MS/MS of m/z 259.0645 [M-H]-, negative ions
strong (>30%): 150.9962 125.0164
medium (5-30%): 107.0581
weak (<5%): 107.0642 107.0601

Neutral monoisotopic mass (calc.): 260.0716. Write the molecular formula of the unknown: C14H13ClN2O. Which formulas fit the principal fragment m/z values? 150.9962 C8H4ClO-, 125.0164 C7H6Cl-, 107.0601 C6H7N2-. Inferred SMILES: Cc1ccncc1NC(=O)Cc1ccc(Cl)cc1. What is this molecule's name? 2-(4-chlorophenyl)-N-(4-methylpyridin-3-yl)acetamide. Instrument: Bruker timsTOF Pro 2. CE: 40 eV. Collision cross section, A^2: 161.2.
